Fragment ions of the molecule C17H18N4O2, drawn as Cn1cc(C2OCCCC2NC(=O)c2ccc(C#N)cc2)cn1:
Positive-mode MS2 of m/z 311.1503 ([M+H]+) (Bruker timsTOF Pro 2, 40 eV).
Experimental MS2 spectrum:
82.065:4 83.049:4 83.060:9 95.061:100 102.034:26 109.077:23 121.077:7 123.056:6 130.030:73 135.092:3 137.072:35 147.092:3 165.103:62
Collision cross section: 182.0
